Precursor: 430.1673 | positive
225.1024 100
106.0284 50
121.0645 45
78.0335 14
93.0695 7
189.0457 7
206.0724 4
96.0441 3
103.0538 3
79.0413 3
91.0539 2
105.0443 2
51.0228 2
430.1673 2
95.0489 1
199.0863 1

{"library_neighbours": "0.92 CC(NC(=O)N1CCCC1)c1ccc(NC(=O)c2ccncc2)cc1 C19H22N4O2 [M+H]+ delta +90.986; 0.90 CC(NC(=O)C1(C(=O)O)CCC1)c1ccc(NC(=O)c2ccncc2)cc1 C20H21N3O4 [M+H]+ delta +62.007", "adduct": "[M+H]+", "formula": "C24H20FN5O2", "fragments": "225.1024 C14H13N2O+; 206.0724 C10H9FN3O+; 189.0457 C10H6FN2O+; 106.0284 C6H4NO+; 103.0538 C8H7+; 78.0335 C5H4N+", "diagnostic_ions": "91.0539 = benzyl/tropylium", "groups": "amide, benzene ring, pyridine, pyrazole, aryl fluoride", "smiles": "CC(NC(=O)c1cn[nH]c1-c1ccccc1F)c1ccc(NC(=O)c2ccncc2)cc1", "instrument": "Orbitrap ID-X", "collision_energy": "merged NCE 15/20/60"}
